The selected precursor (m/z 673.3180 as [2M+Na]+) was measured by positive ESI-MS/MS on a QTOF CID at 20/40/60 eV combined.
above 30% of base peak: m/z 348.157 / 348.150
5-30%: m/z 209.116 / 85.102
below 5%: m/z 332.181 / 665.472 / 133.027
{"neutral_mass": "325.1651", "formula": "C16H19N7O", "groups": "lactam; nitrile; pyrazole", "smiles": "Cc1c(C2C(CNc3cnc(C#N)cn3)CC(=O)N2C)cnn1C"}
